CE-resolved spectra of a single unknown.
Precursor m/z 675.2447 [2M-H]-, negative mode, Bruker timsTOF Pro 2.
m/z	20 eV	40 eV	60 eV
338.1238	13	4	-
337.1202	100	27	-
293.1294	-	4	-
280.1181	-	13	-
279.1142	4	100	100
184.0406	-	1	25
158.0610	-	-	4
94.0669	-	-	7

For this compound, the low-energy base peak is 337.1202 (C19H17N2O4-) and the high-energy base peak is 279.1142 (C17H15N2O2-).
1. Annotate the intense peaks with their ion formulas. 337.1202 C19H17N2O4-; 279.1142 C17H15N2O2-; 184.0406 C11H6NO2-
2. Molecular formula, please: C19H18N2O4
3. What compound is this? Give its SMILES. Cc1cc(C(=O)Nc2ccc(OCC(=O)O)c3ccccc23)c(C)[nH]1
